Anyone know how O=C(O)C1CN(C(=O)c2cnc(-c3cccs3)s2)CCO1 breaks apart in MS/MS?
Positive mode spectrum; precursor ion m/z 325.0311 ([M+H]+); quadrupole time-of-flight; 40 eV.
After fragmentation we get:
193.9738	999
167.9945	831
165.9786	813
297.0370	672
325.0317	366
126.9678	178
130.0500	108
192.9895	89
110.0063	69
86.0608	60
195.9889	51
222.9999	42
224.0078	33
269.0418	30
112.0397	25
237.0143	25
181.0010	23
225.9995	20
CCS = 169.4
